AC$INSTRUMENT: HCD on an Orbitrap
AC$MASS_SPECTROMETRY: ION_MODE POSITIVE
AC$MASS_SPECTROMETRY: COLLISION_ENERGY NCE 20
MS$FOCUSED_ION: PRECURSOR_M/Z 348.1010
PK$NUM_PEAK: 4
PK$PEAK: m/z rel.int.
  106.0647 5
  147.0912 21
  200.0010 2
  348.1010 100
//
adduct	[M+H]+
formula	C16H17N3O4S
fragments	147.0912 C9H11N2+, 106.0647 C7H8N+
smiles	Cc1cccc([N+](=O)[O-])c1S(=O)(=O)N1CCC(c2ccccn2)C1
